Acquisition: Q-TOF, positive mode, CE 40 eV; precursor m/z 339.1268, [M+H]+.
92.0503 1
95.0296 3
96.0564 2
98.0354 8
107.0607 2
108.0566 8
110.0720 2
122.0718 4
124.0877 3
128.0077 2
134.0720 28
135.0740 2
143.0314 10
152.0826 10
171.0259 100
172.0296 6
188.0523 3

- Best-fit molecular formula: C15H16F2N4O3
- What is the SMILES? COc1ccc(F)c(C(=O)NCC2CCC(c3ncn[nH]3)O2)c1F
